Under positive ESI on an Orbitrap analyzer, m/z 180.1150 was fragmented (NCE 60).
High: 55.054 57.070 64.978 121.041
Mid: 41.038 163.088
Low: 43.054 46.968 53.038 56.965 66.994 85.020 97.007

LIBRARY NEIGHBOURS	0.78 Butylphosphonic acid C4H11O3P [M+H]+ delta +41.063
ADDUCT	[M+H]+
FORMULA	C7H18NO2P
FRAGMENTS	163.088 C7H16O2P+, 121.041 C4H10O2P+, 66.994 H4O2P+, 64.978 H2O2P+, 57.070 C4H9+, 55.054 C4H7+, 46.968 OP+, 41.038 C3H5+
SMILES	CCCCP(=O)(O)CCCN
